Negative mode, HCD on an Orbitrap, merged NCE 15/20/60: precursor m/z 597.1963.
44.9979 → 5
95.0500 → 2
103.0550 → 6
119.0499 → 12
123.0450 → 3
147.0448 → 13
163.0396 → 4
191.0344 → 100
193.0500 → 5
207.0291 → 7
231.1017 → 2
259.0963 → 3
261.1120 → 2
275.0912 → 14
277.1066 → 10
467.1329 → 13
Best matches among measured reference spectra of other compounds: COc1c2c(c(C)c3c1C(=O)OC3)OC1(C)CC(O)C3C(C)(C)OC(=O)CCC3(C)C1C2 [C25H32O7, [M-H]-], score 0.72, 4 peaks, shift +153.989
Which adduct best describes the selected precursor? [M+HCOO]-
Determine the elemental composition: C30H32O10
Precursor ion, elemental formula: C31H33O12-
What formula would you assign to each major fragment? 467.1329 C25H23O9-; 275.0912 C15H15O5-; 191.0344 C10H7O4-; 147.0448 C9H7O2-; 119.0499 C8H7O-
Class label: Naphthopyrans / Naphthopyranones
Structure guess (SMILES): CC(C)=CC(O)C12OC1C(=O)C1=C(C2=O)C2OC(C)C1C1C(C)OC=C3C(=O)C4(C(O)C=C(C)C)OC4C(=O)C321
